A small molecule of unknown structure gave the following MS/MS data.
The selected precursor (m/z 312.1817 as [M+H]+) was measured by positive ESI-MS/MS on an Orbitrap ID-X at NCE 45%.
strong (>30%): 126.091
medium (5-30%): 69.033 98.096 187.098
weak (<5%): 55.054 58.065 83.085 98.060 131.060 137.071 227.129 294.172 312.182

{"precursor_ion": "C17H22N5O+", "fragments": "187.098 C10H11N4+; 126.091 C7H12NO+; 98.096 C6H12N+; 69.033 C4H5O+; 58.065 C3H8N+", "formula": "C17H21N5O", "smiles": "Cc1nc(NC(C)CN2CCCC2=O)cc(-c2ccccn2)n1"}
